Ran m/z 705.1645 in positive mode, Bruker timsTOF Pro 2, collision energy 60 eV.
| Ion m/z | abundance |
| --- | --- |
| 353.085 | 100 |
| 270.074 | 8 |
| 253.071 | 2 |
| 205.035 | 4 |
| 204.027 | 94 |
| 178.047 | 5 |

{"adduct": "[2M+H]+", "formula": "C15H11F3N4O3", "fragments": "353.085 C15H12F3N4O3+; 204.027 C8H5F3NO2+", "rdbe": "11", "smiles": "O=C(Nc1ccc2[nH]c(=O)[nH]c2c1)c1cccnc1OCC(F)(F)F", "name": "N-(2-oxo-2,3-dihydro-1H-1,3-benzodiazol-5-yl)-2-(2,2,2-trifluoroethoxy)pyridine-3-carboxamide"}
